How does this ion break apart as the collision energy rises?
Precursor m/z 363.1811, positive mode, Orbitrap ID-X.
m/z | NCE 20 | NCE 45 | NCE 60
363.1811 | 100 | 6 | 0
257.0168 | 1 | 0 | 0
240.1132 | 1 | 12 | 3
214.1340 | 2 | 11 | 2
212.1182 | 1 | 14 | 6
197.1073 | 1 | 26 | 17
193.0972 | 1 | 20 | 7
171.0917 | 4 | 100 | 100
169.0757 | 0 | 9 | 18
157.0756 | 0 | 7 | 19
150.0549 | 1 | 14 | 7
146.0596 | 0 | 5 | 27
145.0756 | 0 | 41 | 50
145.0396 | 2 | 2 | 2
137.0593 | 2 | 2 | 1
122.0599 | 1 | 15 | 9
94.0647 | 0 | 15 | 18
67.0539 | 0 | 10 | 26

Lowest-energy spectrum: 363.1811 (C21H23N4O2+) on top. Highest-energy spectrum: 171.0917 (C11H11N2+) on top.
Adduct	[M+H]+
Fragments	240.1132 C14H14N3O+; 214.1340 C13H16N3+; 212.1182 C13H14N3+; 197.1073 C13H13N2+; 193.0972 C10H13N2O2+; 171.0917 C11H11N2+; 169.0757 C11H9N2+; 157.0756 C10H9N2+
Formula	C21H22N4O2
Smiles	O=C(c1onc2c1CCCC2)N1CCN(c2ccc3ccccc3n2)CC1
